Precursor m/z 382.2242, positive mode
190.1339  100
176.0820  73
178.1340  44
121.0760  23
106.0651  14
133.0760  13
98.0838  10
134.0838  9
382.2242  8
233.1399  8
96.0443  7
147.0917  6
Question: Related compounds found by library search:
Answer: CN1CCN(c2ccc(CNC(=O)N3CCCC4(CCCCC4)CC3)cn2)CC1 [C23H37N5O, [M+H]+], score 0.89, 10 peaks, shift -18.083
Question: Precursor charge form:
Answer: [M+H]+
Question: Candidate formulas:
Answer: C18H36FNO2S2 (-0.6 ppm), C21H27N5O2 (+1.2 ppm), C16H30F3N5S (-1.3 ppm), C15H29F2N5O4 (-4.8 ppm); 19 CHNOPSFCl formulas within 5 ppm
Question: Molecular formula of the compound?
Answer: C21H27N5O2
Question: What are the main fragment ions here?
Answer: 190.1339 C11H16N3+, 178.1340 C10H16N3+, 176.0820 C9H10N3O+, 134.0838 C8H10N2+, 133.0760 C8H9N2+, 121.0760 C7H9N2+, 106.0651 C7H8N+, 98.0838 C5H10N2+
Question: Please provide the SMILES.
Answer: CN1CCN(c2ccc(CNC(=O)NC3c4ccccc4CC3O)cn2)CC1
Question: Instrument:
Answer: Orbitrap ID-X, MSn scans merged into one pseudo-MS2
Question: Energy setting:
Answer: merged NCE 20/30/40/60
